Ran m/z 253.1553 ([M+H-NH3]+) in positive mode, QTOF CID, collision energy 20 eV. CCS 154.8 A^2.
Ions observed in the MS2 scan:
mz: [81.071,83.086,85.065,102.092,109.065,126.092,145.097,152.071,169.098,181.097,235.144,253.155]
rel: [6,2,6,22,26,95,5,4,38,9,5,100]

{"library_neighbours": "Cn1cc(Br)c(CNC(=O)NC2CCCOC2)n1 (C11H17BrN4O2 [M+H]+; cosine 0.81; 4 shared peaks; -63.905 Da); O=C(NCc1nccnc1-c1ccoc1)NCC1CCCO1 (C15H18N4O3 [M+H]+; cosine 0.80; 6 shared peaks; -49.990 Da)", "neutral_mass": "269.1739", "candidate_formulas": "C10H24FN3O4 (-1.9 ppm), C13H23N3O3 (+2.3 ppm), C11H25F2N3S (+3.1 ppm), C8H24ClN7O (+5.5 ppm), C11H20FN7 (-6.9 ppm); 8 CHNOPSFCl formulas within 10 ppm", "formula": "C13H23N3O3", "fragments": "235.144 C13H19N2O2+; 181.097 C9H13N2O2+; 169.098 C8H13N2O2+; 126.092 C7H12NO+; 109.065 C7H9O+; 102.092 C5H12NO+; 85.065 C5H9O+; 81.071 C6H9+", "groups": "amide, urea", "smiles": "N(C(=O)NCC1CCCO1)C1CCCCC1C(N)=O"}
